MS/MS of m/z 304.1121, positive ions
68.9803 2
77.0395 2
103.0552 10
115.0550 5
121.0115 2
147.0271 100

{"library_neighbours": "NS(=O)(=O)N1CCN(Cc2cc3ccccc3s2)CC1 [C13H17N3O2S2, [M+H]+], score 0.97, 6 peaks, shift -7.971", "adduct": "[M+H]+", "neutral_mass": "303.1041", "formula": "C15H17N3O2S", "fragments": "147.0271 C9H7S+", "smiles": "NC(=O)C1CN(Cc2csc3ccccc23)CC1C(N)=O", "instrument": "Bruker timsTOF Pro 2", "collision_energy": "60 eV", "ccs": "169.8"}
